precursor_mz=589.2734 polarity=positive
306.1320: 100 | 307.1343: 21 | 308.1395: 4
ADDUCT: [2M+Na]+
FORMULA: C14H21NO5
PRECURSOR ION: C28H42N2NaO10+
RDBE: 5
INSTRUMENT: Bruker timsTOF Pro 2
COLLISION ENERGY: 40 eV
CCS: 240.4
